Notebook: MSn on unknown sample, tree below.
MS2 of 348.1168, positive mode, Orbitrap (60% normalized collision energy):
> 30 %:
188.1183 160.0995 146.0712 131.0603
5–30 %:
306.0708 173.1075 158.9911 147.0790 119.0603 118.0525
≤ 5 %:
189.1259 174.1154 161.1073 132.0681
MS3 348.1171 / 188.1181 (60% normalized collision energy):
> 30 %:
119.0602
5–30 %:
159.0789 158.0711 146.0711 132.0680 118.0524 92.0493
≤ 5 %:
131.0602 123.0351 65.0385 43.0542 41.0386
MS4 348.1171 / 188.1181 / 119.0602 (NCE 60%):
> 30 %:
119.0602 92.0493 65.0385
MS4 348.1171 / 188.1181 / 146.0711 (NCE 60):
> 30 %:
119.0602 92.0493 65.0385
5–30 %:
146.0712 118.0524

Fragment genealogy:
C17H19FN3O2S+, minus C6H5FO2S gives C11H14N3+, minus C4H7N gives C7H7N2+
C17H19FN3O2S+, minus C6H5FO2S gives C11H14N3+, minus C3H6 gives C8H8N3+
Anyone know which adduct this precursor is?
[M+H]+
Composition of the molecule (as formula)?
C17H18FN3O2S
Deduced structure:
Fc1ccc(S(=O)(=O)NCc2ccc3c(c2)ncn3CCC)cc1
What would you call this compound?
4-FLUORO-N-[(1-PROPYL-1H-1,3-BENZODIAZOL-5-YL)METHYL]BENZENE-1-SULFONAMIDE
